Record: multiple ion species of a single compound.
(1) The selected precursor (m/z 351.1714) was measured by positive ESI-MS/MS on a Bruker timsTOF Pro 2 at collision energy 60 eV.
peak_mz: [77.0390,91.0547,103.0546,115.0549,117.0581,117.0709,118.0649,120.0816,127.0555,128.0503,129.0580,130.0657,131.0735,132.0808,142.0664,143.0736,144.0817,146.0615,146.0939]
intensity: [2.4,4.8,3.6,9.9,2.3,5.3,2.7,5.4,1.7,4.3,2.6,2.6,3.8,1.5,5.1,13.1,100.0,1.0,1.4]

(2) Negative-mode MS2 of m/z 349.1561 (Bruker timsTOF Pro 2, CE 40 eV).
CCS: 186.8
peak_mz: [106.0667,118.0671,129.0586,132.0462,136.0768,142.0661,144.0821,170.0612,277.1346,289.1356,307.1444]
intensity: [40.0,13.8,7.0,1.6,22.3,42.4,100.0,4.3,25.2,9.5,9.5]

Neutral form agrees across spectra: 350.1641 from 351.1714 as [M+H]+; 350.1634 from 349.1561 as [M-H]-.
Q: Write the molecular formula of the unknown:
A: C21H22N2O3
Q: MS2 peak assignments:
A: from the [M-H]- precursor, 277.1346 C18H17N2O-; 144.0821 C10H10N-; 142.0661 C10H8N-; 136.0768 C8H10NO-; 106.0667 C7H8N-
Q: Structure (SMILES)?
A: c1c(CCOC(C)=O)cccc1NC(=O)Cc1c[nH]c2cccc(C)c12
Q: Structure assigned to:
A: 2-{3-[2-(4-methyl-1H-indol-3-yl)acetamido]phenyl}ethyl acetate
